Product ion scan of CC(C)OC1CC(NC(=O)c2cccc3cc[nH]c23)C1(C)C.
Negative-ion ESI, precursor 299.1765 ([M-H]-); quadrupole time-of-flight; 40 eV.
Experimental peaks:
# S (over 30%)
185.0722 [C11H9N2O-] 116.0513 [C8H6N-]
# M (5 to 30%)
239.1191 [C15H15N2O-] 213.1024 [C13H13N2O-] 159.0571 [C9H7N2O-]
# W (up to 5%)
158.0622 [C10H8NO-] 169.0416 [C10H5N2O-] 115.0416 [C8H5N-]
